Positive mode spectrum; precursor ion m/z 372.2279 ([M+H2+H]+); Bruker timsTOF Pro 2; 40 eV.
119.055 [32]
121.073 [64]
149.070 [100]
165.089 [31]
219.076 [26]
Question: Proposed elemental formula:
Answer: C21H27N3O3
Question: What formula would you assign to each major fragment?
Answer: 165.089 C10H13O2+, 149.070 C8H9N2O+
Question: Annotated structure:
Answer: CCOc1cc2c(cc1OCC)CN(C(=O)c1cn(C)nc1C1CC1)CC2
